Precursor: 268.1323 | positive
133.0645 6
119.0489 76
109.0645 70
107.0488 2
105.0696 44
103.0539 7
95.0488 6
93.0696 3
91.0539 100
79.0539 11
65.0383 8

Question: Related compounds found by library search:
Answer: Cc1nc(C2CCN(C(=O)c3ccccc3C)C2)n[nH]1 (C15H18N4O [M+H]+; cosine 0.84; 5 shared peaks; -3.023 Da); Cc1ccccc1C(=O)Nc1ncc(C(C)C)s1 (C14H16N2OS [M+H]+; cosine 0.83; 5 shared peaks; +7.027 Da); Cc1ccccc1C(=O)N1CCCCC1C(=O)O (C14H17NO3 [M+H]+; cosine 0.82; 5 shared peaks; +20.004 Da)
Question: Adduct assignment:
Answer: [M+H]+
Question: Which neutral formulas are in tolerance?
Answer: C12H17F4NO (+1.5 ppm), C10H14FN7O (+2.4 ppm), C17H17NO2 (-3.4 ppm), C8H19FN5O2P (-3.8 ppm), C11H22ClNO4 (+4.8 ppm); 10 CHNOPSFCl formulas within 5 ppm
Question: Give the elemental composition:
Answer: C17H17NO2
Question: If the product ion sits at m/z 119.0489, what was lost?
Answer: C9H11NO
Question: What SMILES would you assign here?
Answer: C(=O)(NC1COc2ccccc2C1)c1cccc(C)c1
Question: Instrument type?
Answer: Orbitrap ID-X
Question: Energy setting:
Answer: 60% (normalized)
